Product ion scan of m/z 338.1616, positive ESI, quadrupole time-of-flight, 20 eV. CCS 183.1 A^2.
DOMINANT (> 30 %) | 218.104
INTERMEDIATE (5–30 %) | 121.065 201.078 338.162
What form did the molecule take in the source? [M+H]+. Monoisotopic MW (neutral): 337.1539. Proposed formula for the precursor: C18H20N5O2+. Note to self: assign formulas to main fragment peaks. 218.104 C10H12N5O+, 201.078 C10H9N4O+, 121.065 C8H9O+. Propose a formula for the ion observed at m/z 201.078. C10H9N4O+. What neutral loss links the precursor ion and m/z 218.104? C8H8O. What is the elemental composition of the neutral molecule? C18H19N5O2. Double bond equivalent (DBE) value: 12. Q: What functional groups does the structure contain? phenol; urea; benzene ring; pyridine; pyrazole. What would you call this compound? 1-[1-(3-hydroxyphenyl)ethyl]-3-{1-[(pyridin-2-yl)methyl]-1H-pyrazol-4-yl}urea. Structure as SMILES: CC(NC(=O)Nc1cnn(Cc2ccccn2)c1)c1cccc(O)c1.
